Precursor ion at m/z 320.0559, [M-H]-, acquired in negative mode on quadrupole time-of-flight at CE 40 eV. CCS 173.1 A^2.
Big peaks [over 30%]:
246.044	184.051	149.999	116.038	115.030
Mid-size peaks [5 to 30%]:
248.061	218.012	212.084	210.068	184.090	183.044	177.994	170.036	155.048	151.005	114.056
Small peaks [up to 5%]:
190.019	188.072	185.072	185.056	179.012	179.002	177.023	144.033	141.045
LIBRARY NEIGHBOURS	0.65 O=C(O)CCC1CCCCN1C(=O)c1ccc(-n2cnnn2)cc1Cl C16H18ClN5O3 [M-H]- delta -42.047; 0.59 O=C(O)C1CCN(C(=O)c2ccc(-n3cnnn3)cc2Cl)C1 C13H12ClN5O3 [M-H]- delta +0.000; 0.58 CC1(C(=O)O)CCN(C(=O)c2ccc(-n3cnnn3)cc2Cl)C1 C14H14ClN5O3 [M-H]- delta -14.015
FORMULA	C13H12ClN5O3
PRECURSOR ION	C13H11ClN5O3-
FRAGMENTS	188.072 C11H10NO2-; 179.012 C7H4ClN4-; 114.056 C5H8NO2-
SMILES	O=C(O)C1CCCN1C(=O)c1ccc(-n2cnnn2)cc1Cl
NAME	(2R)-1-[2-chloro-4-(1H-1,2,3,4-tetrazol-1-yl)benzoyl]pyrrolidine-2-carboxylic acid
